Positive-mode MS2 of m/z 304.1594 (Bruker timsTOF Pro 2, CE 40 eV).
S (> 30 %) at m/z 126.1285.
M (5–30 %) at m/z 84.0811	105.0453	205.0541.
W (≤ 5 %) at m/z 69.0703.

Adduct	[M+H]+
Candidate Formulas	C10H24F2N3O3P (-0.7 ppm), C15H21N5S (+1.2 ppm), C17H19F2N3 (-8.5 ppm); 20 CHNOPSFCl formulas within 10 ppm
Formula	C15H21N5S
Precursor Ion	C15H22N5S+
Fragments	205.0541 C9H9N4S+, 126.1285 C8H16N+, 84.0811 C5H10N+
Name	2-(3-{[2-(4-methylpiperidin-1-yl)ethyl]sulfanyl}-1H-1,2,4-triazol-5-yl)pyridine
Smiles	CC1CCN(CCSc2n[nH]c(-c3ccccn3)n2)CC1
